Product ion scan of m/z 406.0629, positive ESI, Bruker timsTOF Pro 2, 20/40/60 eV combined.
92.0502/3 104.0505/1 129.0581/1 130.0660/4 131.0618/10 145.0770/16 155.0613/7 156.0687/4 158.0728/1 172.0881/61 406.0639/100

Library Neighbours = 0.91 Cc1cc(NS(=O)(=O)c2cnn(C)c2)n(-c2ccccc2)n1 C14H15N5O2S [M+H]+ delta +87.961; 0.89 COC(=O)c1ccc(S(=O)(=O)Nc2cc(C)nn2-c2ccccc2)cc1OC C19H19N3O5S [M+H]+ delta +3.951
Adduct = [M+H]+
Formula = C18H16ClN3O4S
Precursor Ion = C18H17ClN3O4S+
Rdbe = 12
Groups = ester; methoxy; sulfonamide; benzene ring; pyrazole; aryl chloride
Smiles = COC(=O)c1ccc(S(=O)(=O)Nc2cc(C)nn2-c2ccccc2)cc1Cl
Name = methyl 2-chloro-4-[(3-methyl-1-phenyl-1H-pyrazol-5-yl)sulfamoyl]benzoate
